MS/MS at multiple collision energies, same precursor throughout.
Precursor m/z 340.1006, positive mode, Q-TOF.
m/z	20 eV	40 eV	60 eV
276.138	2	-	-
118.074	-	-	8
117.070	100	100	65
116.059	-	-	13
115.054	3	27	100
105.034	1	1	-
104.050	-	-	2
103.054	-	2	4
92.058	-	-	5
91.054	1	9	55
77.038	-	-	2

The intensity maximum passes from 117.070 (C9H9+) at low energy to 115.054 (C9H7+) at high energy.
Which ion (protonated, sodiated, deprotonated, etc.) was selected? [M+H]+. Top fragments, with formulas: 117.070 C9H9+; 115.054 C9H7+; 91.054 C7H7+. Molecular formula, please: C19H17NO3S. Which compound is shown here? 2-phenyl-4-[(3-phenylprop-2-ene-1-sulfonyl)methyl]-1,3-oxazole. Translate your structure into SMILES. O=S(=O)(CC=Cc1ccccc1)Cc1coc(-c2ccccc2)n1.
